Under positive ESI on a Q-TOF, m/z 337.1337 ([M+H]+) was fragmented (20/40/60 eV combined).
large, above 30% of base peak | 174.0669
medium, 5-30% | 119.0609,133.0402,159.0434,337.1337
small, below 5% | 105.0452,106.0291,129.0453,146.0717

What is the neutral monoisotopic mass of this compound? 336.1256
Ion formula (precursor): C15H21N4O3S+
What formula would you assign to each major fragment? 174.0669 C9H8N3O+, 146.0717 C8H8N3+, 133.0402 C7H5N2O+, 119.0609 C7H7N2+
Interpret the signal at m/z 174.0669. C9H8N3O+
The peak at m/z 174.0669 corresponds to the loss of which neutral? C6H13NO2S
Chemical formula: C15H20N4O3S
RDBE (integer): 8
Anyone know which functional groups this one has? amide; pyrazole
What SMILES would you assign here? CC1CN(C(=O)c2c[nH]cc2-c2cnn(C)c2)CCS(=O)(=O)C1
